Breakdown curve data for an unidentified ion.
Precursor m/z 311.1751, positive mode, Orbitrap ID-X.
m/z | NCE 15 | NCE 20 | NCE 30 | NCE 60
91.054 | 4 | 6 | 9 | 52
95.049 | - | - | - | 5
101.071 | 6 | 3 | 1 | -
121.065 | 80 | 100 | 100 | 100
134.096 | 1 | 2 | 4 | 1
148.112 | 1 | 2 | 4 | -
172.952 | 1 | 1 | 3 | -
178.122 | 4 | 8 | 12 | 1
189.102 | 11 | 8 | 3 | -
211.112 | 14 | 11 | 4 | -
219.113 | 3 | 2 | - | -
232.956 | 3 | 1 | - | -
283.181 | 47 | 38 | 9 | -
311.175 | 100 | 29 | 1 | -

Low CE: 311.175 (C19H23N2O2+) most intense. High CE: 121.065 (C8H9O+) most intense.
Question: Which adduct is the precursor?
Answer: [M+H]+
Question: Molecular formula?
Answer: C19H22N2O2
Question: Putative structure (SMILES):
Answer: COc1cccc(CN2CCN(Cc3ccccc3)C(=O)C2)c1
